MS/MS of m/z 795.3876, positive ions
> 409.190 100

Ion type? [2M+Na]+
Candidate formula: C25H26N2O2
Which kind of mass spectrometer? Bruker timsTOF Pro 2
Which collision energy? 20/40/60 eV combined
Collision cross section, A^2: 288.5
